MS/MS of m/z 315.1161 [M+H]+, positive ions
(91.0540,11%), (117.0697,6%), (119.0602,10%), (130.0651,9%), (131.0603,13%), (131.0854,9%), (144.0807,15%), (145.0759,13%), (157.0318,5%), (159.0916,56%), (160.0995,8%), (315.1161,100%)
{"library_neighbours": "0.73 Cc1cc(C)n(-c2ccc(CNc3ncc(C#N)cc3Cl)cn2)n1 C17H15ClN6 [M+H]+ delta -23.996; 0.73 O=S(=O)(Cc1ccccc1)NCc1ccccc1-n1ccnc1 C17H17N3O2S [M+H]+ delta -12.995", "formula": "C17H18N2O2S", "smiles": "Cc1ccc(S(=O)(=O)NN=C(c2ccccc2)C2CC2)cc1", "instrument": "Orbitrap ID-X", "collision_energy": "NCE 20/30/60 merged"}
